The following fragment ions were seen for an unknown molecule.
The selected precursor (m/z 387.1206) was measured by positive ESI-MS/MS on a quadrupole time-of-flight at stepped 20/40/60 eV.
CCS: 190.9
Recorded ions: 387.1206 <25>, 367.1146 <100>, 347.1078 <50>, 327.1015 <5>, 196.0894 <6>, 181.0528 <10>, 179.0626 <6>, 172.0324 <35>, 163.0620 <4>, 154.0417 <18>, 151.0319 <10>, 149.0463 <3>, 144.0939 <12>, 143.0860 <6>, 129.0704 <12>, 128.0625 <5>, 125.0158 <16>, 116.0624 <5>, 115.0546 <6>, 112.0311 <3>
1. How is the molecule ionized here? [M+H]+
2. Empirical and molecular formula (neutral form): C17H18ClF3N4O
3. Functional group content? urea, benzene ring, piperidine, pyrazole, trifluoromethyl, aryl chloride
4. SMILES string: Cn1cc(NC(=O)N2CCC(c3cccc(Cl)c3)CC2)c(C(F)(F)F)n1
